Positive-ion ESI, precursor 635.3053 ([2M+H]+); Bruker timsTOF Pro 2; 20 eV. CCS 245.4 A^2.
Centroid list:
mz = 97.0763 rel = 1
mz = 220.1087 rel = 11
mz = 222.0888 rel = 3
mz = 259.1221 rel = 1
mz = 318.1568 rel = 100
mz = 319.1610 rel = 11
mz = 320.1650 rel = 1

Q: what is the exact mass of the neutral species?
317.1488
What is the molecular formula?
C15H19N5O3
Q: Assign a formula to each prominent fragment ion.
318.1568 C15H20N5O3+; 220.1087 C11H14N3O2+
Functional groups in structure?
amide; lactam; pyrazole
Inferred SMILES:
Cc1c(C2C(C(=O)NCc3ccno3)CC(=O)N2C)cnn1C
